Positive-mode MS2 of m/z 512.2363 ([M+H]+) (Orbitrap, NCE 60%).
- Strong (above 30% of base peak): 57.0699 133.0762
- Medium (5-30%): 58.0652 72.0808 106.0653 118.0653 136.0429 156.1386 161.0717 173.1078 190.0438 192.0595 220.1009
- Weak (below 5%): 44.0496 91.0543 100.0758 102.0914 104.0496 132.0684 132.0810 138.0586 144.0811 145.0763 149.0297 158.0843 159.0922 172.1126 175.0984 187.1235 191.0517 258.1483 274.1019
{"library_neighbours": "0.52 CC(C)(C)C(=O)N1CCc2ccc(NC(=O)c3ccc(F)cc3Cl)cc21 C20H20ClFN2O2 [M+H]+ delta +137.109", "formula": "C23H37N5O4S2", "diagnostic_ions": "57.0699 = butyl cation", "class": "Benzene and substituted derivatives", "smiles": "CCNCCS(=O)(=O)NCC1(c2ccccc2)SC(NC(=O)C(C)(C)C)=NN1C(=O)C(C)(C)C", "name": "Litronesib"}
